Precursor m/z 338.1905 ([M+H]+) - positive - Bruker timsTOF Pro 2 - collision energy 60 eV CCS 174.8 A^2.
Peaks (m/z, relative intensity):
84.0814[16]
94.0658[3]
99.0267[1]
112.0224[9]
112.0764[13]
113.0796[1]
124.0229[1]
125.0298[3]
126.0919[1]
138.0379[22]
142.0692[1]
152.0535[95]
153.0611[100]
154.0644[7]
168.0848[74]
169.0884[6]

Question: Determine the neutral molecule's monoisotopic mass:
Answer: 337.1824
Question: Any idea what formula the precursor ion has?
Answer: C17H28N3O2S+
Question: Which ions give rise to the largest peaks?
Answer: 168.0848 C9H14NS+; 153.0611 C8H11NS+; 152.0535 C8H10NS+; 138.0379 C7H8NS+; 112.0764 C6H10NO+; 112.0224 C5H6NS+; 94.0658 C6H8N+; 84.0814 C5H10N+
Question: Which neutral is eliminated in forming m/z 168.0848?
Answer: C8H14N2O2
Question: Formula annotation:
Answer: C17H27N3O2S
Question: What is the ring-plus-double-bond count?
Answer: 6
Question: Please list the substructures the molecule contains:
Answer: amide, piperidine, thiazole
Question: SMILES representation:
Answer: CC(=O)N1CCC(C(=O)NC(C)c2nc(C(C)(C)C)cs2)CC1
